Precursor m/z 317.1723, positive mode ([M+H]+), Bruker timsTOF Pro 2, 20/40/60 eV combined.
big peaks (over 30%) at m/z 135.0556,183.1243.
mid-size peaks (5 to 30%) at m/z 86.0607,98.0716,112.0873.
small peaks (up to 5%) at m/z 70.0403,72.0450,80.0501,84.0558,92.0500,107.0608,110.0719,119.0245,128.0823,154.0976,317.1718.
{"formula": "C15H20N6O2", "smiles": "CCn1cnnc1C1CN(C(=O)Nc2cncc(C)c2)CCO1"}
